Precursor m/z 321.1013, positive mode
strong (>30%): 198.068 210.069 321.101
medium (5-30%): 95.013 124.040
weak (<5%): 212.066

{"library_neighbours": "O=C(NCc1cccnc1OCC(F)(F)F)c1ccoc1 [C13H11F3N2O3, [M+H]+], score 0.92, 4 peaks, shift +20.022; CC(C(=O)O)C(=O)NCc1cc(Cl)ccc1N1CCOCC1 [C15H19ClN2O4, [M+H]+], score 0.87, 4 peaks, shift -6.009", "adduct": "[M+H]+", "formula": "C16H17ClN2O3", "fragments": "210.069 C11H13ClNO+; 198.068 C10H13ClNO+; 124.040 C6H6NO2+; 95.013 C5H3O2+", "smiles": "O=C(NCc1cc(Cl)ccc1N1CCOCC1)c1ccco1", "instrument": "Bruker timsTOF Pro 2", "collision_energy": "20 eV"}
